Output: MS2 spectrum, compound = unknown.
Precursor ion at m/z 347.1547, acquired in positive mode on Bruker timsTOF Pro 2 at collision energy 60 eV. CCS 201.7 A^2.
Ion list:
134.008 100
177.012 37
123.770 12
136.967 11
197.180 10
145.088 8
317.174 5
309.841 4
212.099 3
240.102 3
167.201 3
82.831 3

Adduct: [M+H]+
Neutral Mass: 346.1463
Precursor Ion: C17H23N4O2S+
Fragments: 177.012 C8H5N2OS+; 134.008 C7H4NS+
Formula: C17H22N4O2S
Rdbe: 9
Groups: amide, tertiary amine, piperazine, thiophene, pyrazole
Smiles: O=C(c1c[nH]nc1-c1ccsc1)N1CCN(C2CCOCC2)CC1
